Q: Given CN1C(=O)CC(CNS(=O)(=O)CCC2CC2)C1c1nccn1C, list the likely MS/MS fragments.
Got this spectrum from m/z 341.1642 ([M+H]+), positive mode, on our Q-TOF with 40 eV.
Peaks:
82.066 58
83.061 465
98.061 559
110.061 999
121.077 233
133.077 132
149.072 471
161.072 138
177.090 233
180.114 136
192.114 66
310.123 80
